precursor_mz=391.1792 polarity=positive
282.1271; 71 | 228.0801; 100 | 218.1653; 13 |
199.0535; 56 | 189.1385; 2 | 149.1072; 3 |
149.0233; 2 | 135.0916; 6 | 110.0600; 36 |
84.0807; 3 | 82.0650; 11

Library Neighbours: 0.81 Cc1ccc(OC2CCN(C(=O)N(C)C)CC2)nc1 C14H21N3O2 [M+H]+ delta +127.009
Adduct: [M+H]+
Neutral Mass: 390.1726
Formula: C19H26N4O3S
Groups: sulfonamide; pyridine; piperidine; pyrazole
Smiles: Cc1cccnc1OC1CCN(S(=O)(=O)c2c3c(nn2C)CCCC3)CC1
Instrument: Orbitrap ID-X
Collision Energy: 30% (normalized)
